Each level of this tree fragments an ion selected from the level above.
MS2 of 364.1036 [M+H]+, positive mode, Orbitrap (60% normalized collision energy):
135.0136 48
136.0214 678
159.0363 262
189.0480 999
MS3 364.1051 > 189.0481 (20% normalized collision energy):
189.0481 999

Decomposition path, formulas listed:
C16H16F2N5OS+ -(C6H7F2N3O)-> C10H9N2S+
Formula: C16H15F2N5OS
Smiles: Cn1ncc(C(=O)NCCc2nc(-c3ccccn3)cs2)c1C(F)F
